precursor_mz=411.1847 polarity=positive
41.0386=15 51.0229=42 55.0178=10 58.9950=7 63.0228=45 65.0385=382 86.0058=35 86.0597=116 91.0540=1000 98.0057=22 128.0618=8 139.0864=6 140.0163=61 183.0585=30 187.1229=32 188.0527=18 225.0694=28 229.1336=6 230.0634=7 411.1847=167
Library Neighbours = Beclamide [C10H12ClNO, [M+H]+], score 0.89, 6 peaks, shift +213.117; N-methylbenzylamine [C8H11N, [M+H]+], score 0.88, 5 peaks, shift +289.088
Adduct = [M+H]+
Candidate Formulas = C22H26N4O2S (-0.5 ppm), C30H22N2 (-2.1 ppm), C19H33ClFO4P (-3.6 ppm), C21H31Cl2F3 (+4.7 ppm); 64 CHNOPSFCl formulas within 5 ppm
Formula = C22H26N4O2S
Fragments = 140.0163 C6H6NOS+; 91.0540 C7H7+; 86.0597 C4H8NO+
Diagnostic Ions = 91.0540 = benzyl/tropylium
Groups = amide, benzene ring, morpholine, pyrazole, thiazole
Smiles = Cc1nn(Cc2ccccc2)c(C)c1C1COCCN1C(=O)CCc1cncs1
Instrument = Orbitrap ID-X, MSn scans merged into one pseudo-MS2
Collision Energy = NCE 20/40/45/60 merged
